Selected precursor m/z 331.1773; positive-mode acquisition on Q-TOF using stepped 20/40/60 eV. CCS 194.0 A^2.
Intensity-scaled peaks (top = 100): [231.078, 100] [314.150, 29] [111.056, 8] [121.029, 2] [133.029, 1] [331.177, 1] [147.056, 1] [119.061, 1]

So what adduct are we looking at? [M+H]+. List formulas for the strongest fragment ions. 314.150 C17H20N3O3+, 231.078 C12H11N2O3+, 111.056 C5H7N2O+. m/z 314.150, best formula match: C17H20N3O3+. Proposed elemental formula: C17H22N4O3. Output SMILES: CCc1nc(COc2ccc(C(=O)NCC(N)C3CC3)cc2)no1. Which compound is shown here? N-(2-amino-2-cyclopropylethyl)-4-[(5-ethyl-1,2,4-oxadiazol-3-yl)methoxy]benzamide.
